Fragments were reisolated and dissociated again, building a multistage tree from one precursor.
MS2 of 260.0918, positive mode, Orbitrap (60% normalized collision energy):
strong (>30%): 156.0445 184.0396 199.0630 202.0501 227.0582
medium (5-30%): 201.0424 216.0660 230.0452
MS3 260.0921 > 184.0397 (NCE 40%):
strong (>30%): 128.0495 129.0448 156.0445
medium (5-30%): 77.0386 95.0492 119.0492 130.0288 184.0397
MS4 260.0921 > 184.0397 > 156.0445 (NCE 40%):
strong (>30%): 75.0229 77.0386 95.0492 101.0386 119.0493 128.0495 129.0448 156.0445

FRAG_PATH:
C14H14NO4+ -(C3H8O2)-> C11H6NO2+ -(CO)-> C10H6NO+
Q: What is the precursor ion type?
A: [M+H]+
Q: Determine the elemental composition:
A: C14H13NO4
Q: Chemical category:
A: Furanoquinolines
Q: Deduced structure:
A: COc1ccc2c(OC)c3ccoc3nc2c1OC
Q: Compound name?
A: Skimmianine
Q: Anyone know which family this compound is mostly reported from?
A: Rutaceae
